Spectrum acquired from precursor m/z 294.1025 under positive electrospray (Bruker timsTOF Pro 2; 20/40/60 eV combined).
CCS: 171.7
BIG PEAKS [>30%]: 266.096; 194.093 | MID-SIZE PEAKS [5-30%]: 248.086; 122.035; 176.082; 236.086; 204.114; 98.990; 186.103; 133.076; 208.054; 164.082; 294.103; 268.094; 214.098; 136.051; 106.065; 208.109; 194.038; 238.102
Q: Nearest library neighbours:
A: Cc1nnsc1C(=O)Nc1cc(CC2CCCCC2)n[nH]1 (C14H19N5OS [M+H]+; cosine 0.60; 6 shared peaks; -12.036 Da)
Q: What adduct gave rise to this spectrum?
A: [M+H]+
Q: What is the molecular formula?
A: C12H15N5O2S
Q: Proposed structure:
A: Cc1nnsc1C(=O)Nc1cc(C2CCOCC2)[nH]n1
